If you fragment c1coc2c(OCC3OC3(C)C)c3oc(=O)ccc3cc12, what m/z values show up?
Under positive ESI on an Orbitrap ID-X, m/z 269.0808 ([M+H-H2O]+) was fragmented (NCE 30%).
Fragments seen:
* 65.0385 ... 5 C5H5+
* 67.0541 ... 33 C5H7+
* 83.0489 ... 5 C5H7O+
* 157.0284 ... 36 C10H5O2+
* 171.0807 ... 5
* 173.0235 ... 56 C10H5O3+
* 185.0234 ... 12 C11H5O3+
* 186.0318 ... 7 C11H6O3+
* 195.0804 ... 4
* 199.0391 ... 26 C12H7O3+
* 201.0184 ... 100 C11H5O4+
* 203.0340 ... 47 C11H7O4+
* 227.0704 ... 13 C14H11O3+
* 269.0814 ... 6 C16H13O4+
